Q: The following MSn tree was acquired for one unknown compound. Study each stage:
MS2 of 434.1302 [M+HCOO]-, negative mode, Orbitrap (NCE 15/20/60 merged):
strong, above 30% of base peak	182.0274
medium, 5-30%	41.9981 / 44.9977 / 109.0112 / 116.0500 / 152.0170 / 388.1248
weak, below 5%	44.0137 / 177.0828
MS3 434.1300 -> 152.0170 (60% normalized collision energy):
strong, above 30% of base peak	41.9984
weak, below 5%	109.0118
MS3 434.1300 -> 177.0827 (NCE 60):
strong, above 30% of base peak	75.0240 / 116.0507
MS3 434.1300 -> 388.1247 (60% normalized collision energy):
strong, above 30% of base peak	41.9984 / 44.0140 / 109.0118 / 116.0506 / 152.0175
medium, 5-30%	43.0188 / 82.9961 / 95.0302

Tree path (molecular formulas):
C19H21FN5O4S- -(C12H15FN4O3)-> C7H6NOS-
C19H21FN5O4S- -(CH2O2)-> C18H19FN5O2S-
formula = C18H20FN5O2S
smiles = Cc1c(NC(=O)NC(CCO)c2cccs2)nnn1Cc1ccccc1F
